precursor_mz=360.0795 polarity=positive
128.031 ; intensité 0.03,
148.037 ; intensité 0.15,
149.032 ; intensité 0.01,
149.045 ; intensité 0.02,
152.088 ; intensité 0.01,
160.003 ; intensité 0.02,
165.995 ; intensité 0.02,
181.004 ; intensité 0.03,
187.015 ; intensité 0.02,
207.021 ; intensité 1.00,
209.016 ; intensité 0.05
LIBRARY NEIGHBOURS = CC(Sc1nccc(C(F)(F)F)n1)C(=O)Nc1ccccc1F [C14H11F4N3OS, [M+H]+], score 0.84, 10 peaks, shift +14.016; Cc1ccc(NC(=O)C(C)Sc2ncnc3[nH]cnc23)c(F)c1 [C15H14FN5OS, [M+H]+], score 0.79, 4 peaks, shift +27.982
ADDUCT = [M+H]+
CANDIDATE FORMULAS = C12H17N5O4S2 (+0.1 ppm), C15H13F4N3OS (+1.9 ppm), C11H20F2N3O2PS2 (+5.5 ppm), C19H18ClNO2S (-6.8 ppm); 121 CHNOPSFCl formulas within 10 ppm
FORMULA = C15H13F4N3OS
FRAGMENTS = 181.004 C5H4F3N2S+
GROUPS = amide, thioether, benzene ring, pyrimidine, trifluoromethyl, aryl fluoride
SMILES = c1cc(C(F)(F)F)nc(SC(C)C(=O)Nc2ccc(C)c(F)c2)n1
INSTRUMENT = Bruker timsTOF Pro 2
COLLISION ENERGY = 40 eV
CCS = 179.8
